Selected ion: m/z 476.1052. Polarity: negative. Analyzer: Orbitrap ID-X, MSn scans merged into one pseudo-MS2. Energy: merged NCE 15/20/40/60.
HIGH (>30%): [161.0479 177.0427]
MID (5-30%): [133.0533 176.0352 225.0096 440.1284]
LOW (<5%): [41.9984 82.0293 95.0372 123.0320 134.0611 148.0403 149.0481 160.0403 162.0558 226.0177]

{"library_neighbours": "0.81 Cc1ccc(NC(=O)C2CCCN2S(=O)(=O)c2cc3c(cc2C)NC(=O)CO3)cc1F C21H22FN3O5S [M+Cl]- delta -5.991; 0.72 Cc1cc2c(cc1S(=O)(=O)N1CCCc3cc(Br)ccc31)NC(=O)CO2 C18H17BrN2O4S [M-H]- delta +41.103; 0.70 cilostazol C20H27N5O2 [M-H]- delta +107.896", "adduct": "[M+Cl]-", "neutral_mass": "441.1358", "candidate_formulas": "C22H23N3O5S (-0.1 ppm), C24H20N5O2P (+0.8 ppm), C25H28ClNS2 (+1.4 ppm); 116 CHNOPSFCl formulas within 5 ppm", "formula": "C22H23N3O5S", "fragments": "440.1284 C22H22N3O5S-, 82.0293 C4H4NO-, 41.9984 CNO-", "diagnostic_ions": "41.9984 = cyanate", "smiles": "Cc1cc2c(cc1S(=O)(=O)N1CCCC1C(=O)N1CCc3ccccc31)OCC(=O)N2", "name": "7-{[2-(2,3-DIHYDRO-1H-INDOLE-1-CARBONYL)PYRROLIDIN-1-YL]SULFONYL}-6-METHYL-3,4-DIHYDRO-2H-1,4-BENZOXAZIN-3-ONE"}
